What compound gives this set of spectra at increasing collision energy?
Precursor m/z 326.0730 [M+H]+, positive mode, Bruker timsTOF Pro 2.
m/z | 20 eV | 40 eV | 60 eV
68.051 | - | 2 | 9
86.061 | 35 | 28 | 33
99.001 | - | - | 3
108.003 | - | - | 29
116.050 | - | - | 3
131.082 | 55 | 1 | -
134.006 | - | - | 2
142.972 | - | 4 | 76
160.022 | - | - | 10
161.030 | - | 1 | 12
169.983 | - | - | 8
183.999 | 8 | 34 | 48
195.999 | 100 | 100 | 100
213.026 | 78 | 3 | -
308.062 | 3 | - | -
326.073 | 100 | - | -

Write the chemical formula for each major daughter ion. 213.026 C9H10ClN2S+; 195.999 C9H7ClNS+; 183.999 C8H7ClNS+; 161.030 C9H7NS+; 160.022 C9H6NS+; 131.082 C5H11N2O2+; 86.061 C4H8NO+
Top-ranked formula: C14H16ClN3O2S
Can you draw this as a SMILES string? O=C(NCCc1nc2cc(Cl)ccc2s1)C1CC(O)CN1
